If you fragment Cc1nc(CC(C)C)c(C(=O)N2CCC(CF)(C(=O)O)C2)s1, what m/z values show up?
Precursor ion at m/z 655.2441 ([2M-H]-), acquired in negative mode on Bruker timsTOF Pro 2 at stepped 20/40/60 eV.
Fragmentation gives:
154.0700	20	C8H12NS-
182.0654	52
222.0961	23	C12H16NOS-
263.1229	999
327.1185	578	C15H20FN2O3S-
